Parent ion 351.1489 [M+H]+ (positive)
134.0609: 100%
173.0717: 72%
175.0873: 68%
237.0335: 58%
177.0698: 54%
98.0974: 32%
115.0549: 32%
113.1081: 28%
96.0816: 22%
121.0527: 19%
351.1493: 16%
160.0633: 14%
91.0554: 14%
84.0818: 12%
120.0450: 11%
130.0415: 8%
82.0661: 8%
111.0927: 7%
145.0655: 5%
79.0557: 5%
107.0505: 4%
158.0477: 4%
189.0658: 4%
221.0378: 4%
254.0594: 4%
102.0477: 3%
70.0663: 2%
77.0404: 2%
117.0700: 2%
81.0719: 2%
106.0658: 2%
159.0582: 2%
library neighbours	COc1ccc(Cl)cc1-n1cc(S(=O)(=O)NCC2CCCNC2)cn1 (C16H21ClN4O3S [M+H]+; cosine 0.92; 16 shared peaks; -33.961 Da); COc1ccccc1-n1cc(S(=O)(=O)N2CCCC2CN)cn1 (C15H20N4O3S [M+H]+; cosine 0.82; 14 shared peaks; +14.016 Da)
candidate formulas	C16H22N4O3S (+1.0 ppm), C22H23O2P (-5.5 ppm), C12H24F2O9 (+8.0 ppm), C13H26N4O3S2 (-8.6 ppm); 71 CHNOPSFCl formulas within 10 ppm
formula	C16H22N4O3S
smiles	COc1ccccc1-n1cc(S(=O)(=O)NCC2CCCNC2)cn1
instrument	Bruker timsTOF Pro 2
collision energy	40 eV
ccs	188.9
